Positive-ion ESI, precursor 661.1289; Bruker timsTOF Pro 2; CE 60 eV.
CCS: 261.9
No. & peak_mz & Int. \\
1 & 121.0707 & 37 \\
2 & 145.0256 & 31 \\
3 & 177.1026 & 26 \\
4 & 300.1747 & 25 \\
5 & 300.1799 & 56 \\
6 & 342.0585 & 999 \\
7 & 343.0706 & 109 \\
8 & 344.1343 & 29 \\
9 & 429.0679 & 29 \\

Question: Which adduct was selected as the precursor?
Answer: [2M+Na]+
Question: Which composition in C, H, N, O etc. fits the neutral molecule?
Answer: C13H15F2NO4S
Question: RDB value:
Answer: 6
Question: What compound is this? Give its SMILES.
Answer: C1(CS(=O)(=O)c2ccc(NC(=O)C(F)F)cc2)CCCO1
